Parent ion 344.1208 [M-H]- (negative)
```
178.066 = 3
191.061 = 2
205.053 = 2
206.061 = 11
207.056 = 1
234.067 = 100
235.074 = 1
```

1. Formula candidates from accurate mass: C21H16FN3O (+1.0 ppm), C12H19N5O7 (-1.1 ppm), C18H17F2N3O2 (-2.3 ppm), C11H22F3N5S2 (+3.5 ppm), C13H15N9O3 (-5.0 ppm); 35 CHNOPSFCl formulas within 5 ppm
2. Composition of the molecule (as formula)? C21H16FN3O
3. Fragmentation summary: 234.067 C14H8N3O-
4. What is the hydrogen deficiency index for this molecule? 15
5. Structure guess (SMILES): Fc1ccc(COc2cccc(-c3[nH]ncc3-c3ccncc3)c2)cc1
6. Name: LolCDE-IN-1
7. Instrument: Orbitrap ID-X
8. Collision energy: NCE 60
